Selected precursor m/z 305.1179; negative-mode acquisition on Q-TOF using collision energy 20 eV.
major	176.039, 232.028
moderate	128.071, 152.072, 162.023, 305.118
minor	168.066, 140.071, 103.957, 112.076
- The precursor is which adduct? [M-H]-
- Mass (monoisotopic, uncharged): 306.1249
- Proposed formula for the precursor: C12H21N2O5S-
- Which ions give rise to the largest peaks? 232.028 C8H10NO5S-; 176.039 C6H10NO3S-; 162.023 C5H8NO3S-; 152.072 C8H10NO2-; 128.071 C6H10NO2-
- m/z 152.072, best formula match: C8H10NO2-
- What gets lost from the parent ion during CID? C4H11N (diethylamine) to 232.028
- Which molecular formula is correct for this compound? C12H22N2O5S
- Count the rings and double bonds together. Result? 3
- Which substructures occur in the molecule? carboxylic acid, amide, sulfonamide, piperidine
- What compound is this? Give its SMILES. OC(=O)C1CCCN(C(=O)CS(=O)(=O)N(CC)CC)C1
- Name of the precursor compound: 1-[2-(diethylsulfamoyl)acetyl]piperidine-3-carboxylic acid
